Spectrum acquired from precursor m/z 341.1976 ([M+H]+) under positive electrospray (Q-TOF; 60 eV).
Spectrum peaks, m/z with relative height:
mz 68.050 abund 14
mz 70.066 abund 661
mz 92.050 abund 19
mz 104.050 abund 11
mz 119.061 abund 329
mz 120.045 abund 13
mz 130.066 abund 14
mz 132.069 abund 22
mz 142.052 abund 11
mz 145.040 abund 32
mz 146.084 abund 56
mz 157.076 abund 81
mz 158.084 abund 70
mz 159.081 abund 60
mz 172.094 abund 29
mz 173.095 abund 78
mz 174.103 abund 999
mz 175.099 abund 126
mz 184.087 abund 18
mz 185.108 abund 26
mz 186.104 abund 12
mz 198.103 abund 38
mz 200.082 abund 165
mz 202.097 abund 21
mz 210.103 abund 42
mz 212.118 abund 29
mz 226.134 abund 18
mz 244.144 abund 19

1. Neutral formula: C19H24N4O2
2. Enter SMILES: CCCC(=O)N1CCCC1C(=O)Nc1ccc(-c2ncc(C)[nH]2)cc1
